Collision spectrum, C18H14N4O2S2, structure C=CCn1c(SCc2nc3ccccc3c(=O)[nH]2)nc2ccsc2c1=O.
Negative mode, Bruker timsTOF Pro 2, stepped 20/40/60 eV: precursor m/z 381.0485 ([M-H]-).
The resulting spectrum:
strong (>30%): 381.0487 [C18H13N4O2S2-] 159.0568 [C9H7N2O-]
medium (5-30%): 347.0614 309.0453 223.0006 [C9H7N2OS2-] 189.0133 [C9H5N2OS-] 181.9615 [C6H2N2OS2-] 139.9634
Collision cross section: 192.9
